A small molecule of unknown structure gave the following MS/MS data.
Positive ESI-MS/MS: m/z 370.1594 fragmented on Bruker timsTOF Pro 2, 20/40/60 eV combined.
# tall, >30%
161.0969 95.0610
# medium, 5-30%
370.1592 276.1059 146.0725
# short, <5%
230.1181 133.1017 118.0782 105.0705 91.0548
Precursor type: [M+H]+
Suggest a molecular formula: C20H23N3O2S
Functional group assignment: amide, thioether, benzene ring, pyridine
Canonical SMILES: CC(C)(C)c1ccc(C(=O)N2CSCC2C(=O)Nc2ccncc2)cc1
